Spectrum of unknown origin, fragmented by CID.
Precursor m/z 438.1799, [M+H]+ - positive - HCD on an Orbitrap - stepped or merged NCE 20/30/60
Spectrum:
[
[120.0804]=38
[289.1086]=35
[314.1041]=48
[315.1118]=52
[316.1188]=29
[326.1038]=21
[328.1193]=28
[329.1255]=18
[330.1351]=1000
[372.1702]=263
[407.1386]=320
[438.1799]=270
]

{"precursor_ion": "C22H25ClN7O+", "fragments": "407.1386 C21H20ClN6O+; 330.1351 C19H16N5O+; 314.1041 C18H12N5O+; 289.1086 C17H13N4O+; 120.0804 C8H10N+", "formula": "C22H24ClN7O", "rdbe": "14", "groups": "amide, secondary amine, aniline nitrogen, benzene ring, piperazine, pyrimidine, aryl chloride", "smiles": "CNC(=O)c1ccccc1Nc1nc(Nc2ccc(N3CCNCC3)cc2)ncc1Cl"}
